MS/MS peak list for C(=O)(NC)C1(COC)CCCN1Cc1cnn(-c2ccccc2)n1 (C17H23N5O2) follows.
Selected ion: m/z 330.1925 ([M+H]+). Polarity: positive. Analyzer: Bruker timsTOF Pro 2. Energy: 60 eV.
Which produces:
+ (below 5%): [91.042 [C6H5N+],102.047]
++ (5-30%): [158.072 [C9H8N3+],77.039 [C6H5+],98.060 [C5H8NO+]]
+++ (above 30% of base peak): [103.055]
Collision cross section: 181.4
